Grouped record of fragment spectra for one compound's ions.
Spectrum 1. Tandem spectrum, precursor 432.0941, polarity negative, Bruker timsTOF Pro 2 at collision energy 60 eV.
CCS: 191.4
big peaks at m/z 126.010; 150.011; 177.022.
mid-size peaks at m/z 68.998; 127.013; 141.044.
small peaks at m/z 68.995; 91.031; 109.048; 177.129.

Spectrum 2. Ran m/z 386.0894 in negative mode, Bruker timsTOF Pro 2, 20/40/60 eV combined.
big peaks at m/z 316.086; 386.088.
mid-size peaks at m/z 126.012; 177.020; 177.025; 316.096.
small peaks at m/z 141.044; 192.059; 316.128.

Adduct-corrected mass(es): 387.0959 from 432.0941 as [M+HCOO]-, 387.0967 from 386.0894 as [M-H]-.
{"formula": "C17H17ClF3N3O2", "fragments": "from the [M+HCOO]- precursor, 177.022 C9H6ClN2-", "smiles": "O=C(c1cnn(-c2cccc(Cl)c2)c1)N1CCCC(O)(C(F)(F)F)CC1"}
